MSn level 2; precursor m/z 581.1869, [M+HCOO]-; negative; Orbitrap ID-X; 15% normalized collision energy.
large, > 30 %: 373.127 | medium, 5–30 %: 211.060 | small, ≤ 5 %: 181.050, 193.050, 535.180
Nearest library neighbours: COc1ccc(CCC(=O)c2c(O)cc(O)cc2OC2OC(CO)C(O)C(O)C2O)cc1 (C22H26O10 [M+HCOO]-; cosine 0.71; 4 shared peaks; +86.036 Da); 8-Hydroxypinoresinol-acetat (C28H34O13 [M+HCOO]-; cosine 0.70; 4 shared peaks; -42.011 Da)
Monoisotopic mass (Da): 536.1894
Which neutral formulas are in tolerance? C14H32F4N6O9S (-0.1 ppm), C26H32O12 (-1.3 ppm), C21H26F2N10O3S (+1.7 ppm), C20H37Cl2F2N4O4P (-2.0 ppm), C16H33FN6O11S (-4.7 ppm); 245 CHNOPSFCl formulas within 5 ppm
Assigned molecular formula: C26H32O12
Rings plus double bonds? 11
NPClassifier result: Shikimates and Phenylpropanoids; Lignans; Furofuranoid lignans
Candidate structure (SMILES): COc1cc(C2OCC3C(c4ccc(OC5OC(CO)C(O)C(O)C5O)c(OC)c4)OCC23O)ccc1O
Molecule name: 8-Hydroxypinoresinol 4'-glucoside
Which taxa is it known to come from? Valeriana prionophylla, Eucommia ulmoides
